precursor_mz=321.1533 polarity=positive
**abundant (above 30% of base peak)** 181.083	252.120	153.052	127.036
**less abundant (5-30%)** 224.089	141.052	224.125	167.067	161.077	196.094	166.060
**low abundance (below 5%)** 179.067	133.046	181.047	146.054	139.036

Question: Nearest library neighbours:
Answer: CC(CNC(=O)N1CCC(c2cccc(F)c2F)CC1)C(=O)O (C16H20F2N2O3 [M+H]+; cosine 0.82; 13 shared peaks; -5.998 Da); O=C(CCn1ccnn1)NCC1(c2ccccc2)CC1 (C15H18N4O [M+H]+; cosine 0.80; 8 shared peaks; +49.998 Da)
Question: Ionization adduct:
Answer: [M+H]+
Question: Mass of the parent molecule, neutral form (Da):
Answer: 320.1449
Question: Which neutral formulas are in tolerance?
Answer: C11H24N6OS2 (+2.3 ppm), C16H18F2N4O (+3.6 ppm), C12H24ClF3N2O2 (-5.7 ppm), C15H26ClFN2S (-9.1 ppm); 34 CHNOPSFCl formulas within 10 ppm
Question: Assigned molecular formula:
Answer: C16H18F2N4O
Question: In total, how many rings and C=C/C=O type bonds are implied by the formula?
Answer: 9
Question: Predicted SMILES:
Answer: c1(C2CCN(C(=O)CCn3ccnn3)CC2)cccc(F)c1F
Question: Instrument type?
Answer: Bruker timsTOF Pro 2
Question: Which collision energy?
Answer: 40 eV
Question: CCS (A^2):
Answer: 172.1
